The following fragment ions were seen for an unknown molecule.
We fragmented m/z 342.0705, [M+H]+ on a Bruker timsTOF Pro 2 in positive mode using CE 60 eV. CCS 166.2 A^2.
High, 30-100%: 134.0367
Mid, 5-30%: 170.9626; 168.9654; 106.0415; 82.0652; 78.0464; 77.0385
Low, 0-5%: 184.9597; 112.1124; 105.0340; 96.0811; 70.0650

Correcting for [M+H]+, the parent compound comes out at 342.0705 - 1.0073 = 341.0632 Da.
Allowing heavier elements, C15H20BrNO3 fits at +1.7 ppm (RDBE 6).
Fragment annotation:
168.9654 C7H6Br+, loss of C8H15NO3
134.0367 C8H6O2+, loss of C7H15BrNO
112.1124 C7H14N+, loss of C8H7BrO3
106.0415 C7H6O+, loss of C8H15BrNO2
96.0811 C6H10N+, loss of C9H11BrO3
82.0652 C5H8N+, loss of C10H13BrO3
78.0464 C6H6+, loss of C9H15BrNO3
77.0385 C6H5+, loss of C9H16BrNO3; phenyl
Which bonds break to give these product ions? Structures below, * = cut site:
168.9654 *C(*)c1ccccc1Br
134.0367 *c1ccccc1C(*)C(=O)O
112.1124 *N1CCC(*)(CC)CC1
78.0464 *c1ccccc1*
Note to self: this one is CCC1(O)CCN(C(C(=O)O)c2ccccc2Br)CC1, C15H20BrNO3.
